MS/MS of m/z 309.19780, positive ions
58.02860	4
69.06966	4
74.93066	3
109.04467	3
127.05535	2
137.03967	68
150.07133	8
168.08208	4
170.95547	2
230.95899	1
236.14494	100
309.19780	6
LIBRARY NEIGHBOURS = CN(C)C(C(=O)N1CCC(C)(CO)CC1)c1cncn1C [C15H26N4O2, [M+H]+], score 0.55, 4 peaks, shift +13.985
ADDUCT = [M+H]+
CANDIDATE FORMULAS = C17H25FN2O2 (+1.7 ppm), C14H26F2N2O3 (-2.0 ppm), C15H30FO3P (-3.7 ppm), C16H30ClFO2 (-4.3 ppm); 9 CHNOPSFCl formulas within 5 ppm
FORMULA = C17H25FN2O2
PRECURSOR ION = C17H26FN2O2+
SMILES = Cc1cc(C(=O)N(C)C(CN2CC(O)C2)C(C)C)ccc1F
NAME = CCR2 antagonist 3
INSTRUMENT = Orbitrap ID-X
COLLISION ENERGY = stepped or merged NCE 20/30/60
